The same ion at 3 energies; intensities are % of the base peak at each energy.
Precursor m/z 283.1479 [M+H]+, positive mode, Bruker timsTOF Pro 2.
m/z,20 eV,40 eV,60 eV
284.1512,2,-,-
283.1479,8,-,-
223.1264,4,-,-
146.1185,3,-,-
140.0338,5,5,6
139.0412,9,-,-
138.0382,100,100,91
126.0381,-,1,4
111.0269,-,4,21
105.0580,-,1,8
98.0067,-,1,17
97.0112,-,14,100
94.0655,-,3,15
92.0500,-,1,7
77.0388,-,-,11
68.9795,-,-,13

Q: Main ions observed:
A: 138.0382 C7H8NS+; 98.0067 C4H4NS+; 94.0655 C6H8N+; 77.0388 C6H5+
Q: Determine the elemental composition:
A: C14H22N2O2S
Q: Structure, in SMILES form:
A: COC(=O)C(NCc1nc2c(s1)CCC2)C(C)(C)C
Q: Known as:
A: methyl 2-[({4H,5H,6H-cyclopenta[d][1,3]thiazol-2-yl}methyl)amino]-3,3-dimethylbutanoate
